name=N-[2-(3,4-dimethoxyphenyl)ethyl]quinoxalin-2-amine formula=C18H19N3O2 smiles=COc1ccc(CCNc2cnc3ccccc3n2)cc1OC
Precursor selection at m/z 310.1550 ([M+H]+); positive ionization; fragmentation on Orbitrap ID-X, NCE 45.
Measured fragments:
79.054 (3) = C6H7+
103.054 (3) = C8H7+
105.070 (14) = C8H9+
121.065 (2) = C8H9O+
133.065 (11) = C9H9O+
134.073 (7) = C9H10O+
135.044 (3) = C8H7O2+
135.080 (6) = C9H11O+
146.071 (3) = C8H8N3+
150.068 (54) = C9H10O2+
165.091 (100) = C10H13O2+
